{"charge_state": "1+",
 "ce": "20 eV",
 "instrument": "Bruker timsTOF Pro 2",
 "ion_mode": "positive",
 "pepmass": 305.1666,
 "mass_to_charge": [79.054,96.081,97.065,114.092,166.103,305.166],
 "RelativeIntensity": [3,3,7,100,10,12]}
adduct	[M+H]+
formula	C17H21FN2O2
precursor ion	C17H22FN2O2+
fragments	166.103 C10H13FN+; 114.092 C6H12NO+; 97.065 C6H9O+
smiles	O=C(NCC1(c2ccc(F)cc2)CC1)NC1CC2CCC1O2
